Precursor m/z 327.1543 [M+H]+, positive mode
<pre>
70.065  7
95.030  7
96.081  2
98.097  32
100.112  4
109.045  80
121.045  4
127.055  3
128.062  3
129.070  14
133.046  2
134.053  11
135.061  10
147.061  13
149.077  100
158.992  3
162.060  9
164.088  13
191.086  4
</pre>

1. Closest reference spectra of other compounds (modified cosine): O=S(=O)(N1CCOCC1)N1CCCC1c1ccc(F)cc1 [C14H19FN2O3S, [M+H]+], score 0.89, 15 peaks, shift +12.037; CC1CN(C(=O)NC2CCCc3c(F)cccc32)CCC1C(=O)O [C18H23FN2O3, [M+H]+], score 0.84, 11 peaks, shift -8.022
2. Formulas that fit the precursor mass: C16H23FN2O2S (+1.8 ppm), C11H18N8O4 (+5.9 ppm), C8H19F5N6O2 (-6.0 ppm), C14H22F4N2S (+9.3 ppm), C10H24Cl2N8 (-9.4 ppm); 43 CHNOPSFCl formulas within 10 ppm
3. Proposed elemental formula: C16H23FN2O2S
4. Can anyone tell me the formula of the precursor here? C16H24FN2O2S+
5. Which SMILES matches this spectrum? O=S(=O)(N1CCCCCC1)N1CCCC1c1ccc(F)cc1
6. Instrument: Bruker timsTOF Pro 2
7. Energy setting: 40 eV
8. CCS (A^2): 164.0
